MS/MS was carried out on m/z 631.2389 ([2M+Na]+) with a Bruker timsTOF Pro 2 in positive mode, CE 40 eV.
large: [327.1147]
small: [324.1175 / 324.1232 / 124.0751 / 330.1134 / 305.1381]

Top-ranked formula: C16H20N2O2S. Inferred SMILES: O=C(NCCc1csc2ccccc12)N1CCCC1CO. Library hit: N-[2-(1-benzothiophen-3-yl)ethyl]-2-(hydroxymethyl)pyrrolidine-1-carboxamide.
